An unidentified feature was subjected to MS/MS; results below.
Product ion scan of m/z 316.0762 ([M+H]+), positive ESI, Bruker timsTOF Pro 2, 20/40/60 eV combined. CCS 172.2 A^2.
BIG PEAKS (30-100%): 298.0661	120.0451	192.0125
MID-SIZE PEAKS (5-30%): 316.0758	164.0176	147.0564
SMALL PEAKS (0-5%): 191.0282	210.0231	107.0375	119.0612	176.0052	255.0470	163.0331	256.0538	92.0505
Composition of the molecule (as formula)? C15H13N3O3S
Annotated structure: Cc1ccc(-c2nc(C(=O)Nc3cccn(C)c3=O)cs2)o1
